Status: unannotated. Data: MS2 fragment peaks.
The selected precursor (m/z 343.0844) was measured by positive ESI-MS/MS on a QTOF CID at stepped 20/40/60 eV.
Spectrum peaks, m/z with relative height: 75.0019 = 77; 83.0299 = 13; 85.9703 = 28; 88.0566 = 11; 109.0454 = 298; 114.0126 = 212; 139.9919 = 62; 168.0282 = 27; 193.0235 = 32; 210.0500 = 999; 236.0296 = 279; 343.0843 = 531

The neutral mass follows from [M+H]+ as 343.0844 - 1.0073 = 342.0771 Da.
103 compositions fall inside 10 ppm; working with C14H13F3N4OS (+2.7 ppm; RDBE 9).
The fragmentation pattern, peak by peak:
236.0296 C10H7FN3OS+, loss of C4H7F2N
210.0500 C9H9FN3S+, loss of C5H5F2NO
193.0235 C9H6FN2S+, loss of C5H8F2N2O
139.9919 C4H2N3OS+, loss of C10H12F3N
114.0126 C3H4N3S+, loss of C11H10F3NO
109.0454 C7H6F+, loss of C7H8F2N4OS; fluorobenzyl
Note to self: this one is O=C(Nc1nnc(Cc2ccccc2F)s1)NC1(C(F)F)CC1, C14H13F3N4OS.
Isomeric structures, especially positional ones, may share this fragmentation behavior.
